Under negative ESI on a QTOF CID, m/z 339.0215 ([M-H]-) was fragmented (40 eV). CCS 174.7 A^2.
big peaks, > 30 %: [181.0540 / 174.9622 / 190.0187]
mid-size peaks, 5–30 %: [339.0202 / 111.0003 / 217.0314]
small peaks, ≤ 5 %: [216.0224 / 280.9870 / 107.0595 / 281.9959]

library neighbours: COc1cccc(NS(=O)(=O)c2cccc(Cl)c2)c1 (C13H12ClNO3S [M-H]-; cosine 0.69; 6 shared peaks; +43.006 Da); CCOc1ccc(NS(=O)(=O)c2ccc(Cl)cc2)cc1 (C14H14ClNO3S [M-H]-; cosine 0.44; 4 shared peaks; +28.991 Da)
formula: C14H13ClN2O4S
fragments: 217.0314 C12H9O2S-; 174.9622 C6H4ClO2S-; 111.0003 C6H4Cl-
smiles: NC(=O)COc1cccc(NS(=O)(=O)c2ccc(Cl)cc2)c1
name: 2-[3-(4-chlorobenzenesulfonamido)phenoxy]acetamide
